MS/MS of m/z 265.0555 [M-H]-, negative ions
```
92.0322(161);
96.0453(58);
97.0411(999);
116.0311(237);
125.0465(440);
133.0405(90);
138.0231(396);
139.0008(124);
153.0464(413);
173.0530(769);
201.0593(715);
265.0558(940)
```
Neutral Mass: 266.0627
Candidate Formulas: C8H9F3N4O3 (+0.4 ppm), C5H10F4N4O4 (-3.9 ppm), C7H13F3O7 (+5.4 ppm), C6H9ClF2N8 (+7.9 ppm), C7H15N4O3PS (+9.5 ppm); 32 CHNOPSFCl formulas within 10 ppm
Formula: C8H9F3N4O3
Precursor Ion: C8H8F3N4O3-
Fragments: 201.0593 C7H7F2N4O-, 139.0008 C4H2F3O2-, 125.0465 C4H5N4O-, 92.0322 C3H4F2N-
Groups: carboxylic acid; amide; trifluoromethyl
Smiles: Cn1cc(C(=O)NC(CC(=O)O)C(F)(F)F)nn1
Name: 4,4,4-trifluoro-3-[(1-methyl-1H-1,2,3-triazol-4-yl)formamido]butanoic acid
Instrument: Bruker timsTOF Pro 2
Collision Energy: 20 eV
Ccs: 153.1
